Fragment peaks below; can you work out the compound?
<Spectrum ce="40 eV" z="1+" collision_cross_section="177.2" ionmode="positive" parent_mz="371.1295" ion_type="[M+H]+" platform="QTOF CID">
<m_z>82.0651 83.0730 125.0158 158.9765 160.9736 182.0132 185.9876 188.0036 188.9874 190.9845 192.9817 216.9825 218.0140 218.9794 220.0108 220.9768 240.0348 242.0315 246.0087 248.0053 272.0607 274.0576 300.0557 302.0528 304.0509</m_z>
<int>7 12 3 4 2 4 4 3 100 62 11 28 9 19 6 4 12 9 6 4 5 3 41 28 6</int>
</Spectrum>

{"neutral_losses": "C4H9N (pyrrolidine) to 300.0557", "formula": "C18H24Cl2N2O2", "smiles": "N1(C(C(=O)OC)c2cccc(Cl)c2Cl)CCCC(N2CCCC2)C1"}
